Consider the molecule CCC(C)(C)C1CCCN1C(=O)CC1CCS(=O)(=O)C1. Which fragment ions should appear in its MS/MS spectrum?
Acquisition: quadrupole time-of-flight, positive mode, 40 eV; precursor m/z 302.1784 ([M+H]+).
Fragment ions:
{208.1705, 100%} C13H22NO+ | {161.0276, 92%} C6H9O3S+ | {133.0330, 84%} C5H9O2S+ | {166.1237, 80%} C10H16NO+ | {83.0862, 18%} C6H11+ | {142.1599, 15%} C9H20N+ | {236.2018, 13%} C15H26NO+ | {84.0450, 9%} C4H6NO+ | {69.0705, 5%} C5H9+ | {138.0925, 5%} C8H12NO+ | {302.1787, 4%} C15H28NO3S+ | {152.1081, 4%} C9H14NO+ | {126.0924, 4%} C7H12NO+ | {112.0764, 3%} C6H10NO+ | {109.1023, 3%} C8H13+ | {153.1286, 3%} C10H17O+ | {140.1079, 2%} C8H14NO+ | {218.0848, 2%} C9H16NO3S+ | {160.0442, 2%} C6H10NO2S+ | {115.0214, 2%} C5H7OS+
